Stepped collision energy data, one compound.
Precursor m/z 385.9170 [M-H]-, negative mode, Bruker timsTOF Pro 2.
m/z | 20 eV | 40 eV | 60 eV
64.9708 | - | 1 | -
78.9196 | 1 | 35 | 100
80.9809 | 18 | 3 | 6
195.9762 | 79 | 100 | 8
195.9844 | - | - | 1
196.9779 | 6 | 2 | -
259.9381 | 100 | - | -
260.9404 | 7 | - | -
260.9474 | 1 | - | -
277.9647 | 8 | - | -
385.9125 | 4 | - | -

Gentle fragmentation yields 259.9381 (C8H7BrNO2S-) as the main ion, while stronger fragmentation makes 78.9196 (Br-) the main ion.
fragments: 259.9381 C8H7BrNO2S-; 195.9762 C8H7BrN-; 80.9809 C4HS-; 78.9196 Br-
formula: C13H10BrNO4S2
smiles: c12cc(Br)ccc1N(S(=O)(=O)c1cc(C(=O)O)cs1)CC2
